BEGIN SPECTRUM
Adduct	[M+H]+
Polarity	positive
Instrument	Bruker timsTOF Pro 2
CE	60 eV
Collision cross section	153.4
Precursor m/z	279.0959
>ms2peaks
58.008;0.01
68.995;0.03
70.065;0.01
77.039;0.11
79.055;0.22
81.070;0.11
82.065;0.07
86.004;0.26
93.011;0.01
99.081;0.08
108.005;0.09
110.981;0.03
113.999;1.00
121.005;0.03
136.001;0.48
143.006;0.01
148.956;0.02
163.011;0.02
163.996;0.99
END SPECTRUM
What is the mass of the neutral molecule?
278.0878
What's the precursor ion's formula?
C11H14F3N2O3+
Key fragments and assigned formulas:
163.996 C5HF3NO2+; 136.001 C4HF3NO+; 108.005 C3HF3N+; 99.081 C6H11O+; 82.065 C5H8N+; 81.070 C6H9+; 79.055 C6H7+
What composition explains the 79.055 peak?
C6H7+
Neutral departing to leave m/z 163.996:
C6H13NO
Identify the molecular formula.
C11H13F3N2O3
Number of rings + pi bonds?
5
Contained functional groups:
amide; trifluoromethyl
What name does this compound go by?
N-[(2-methyloxolan-2-yl)methyl]-5-(trifluoromethyl)-1,3-oxazole-4-carboxamide
Please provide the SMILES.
CC1(CNC(=O)c2ncoc2C(F)(F)F)CCCO1
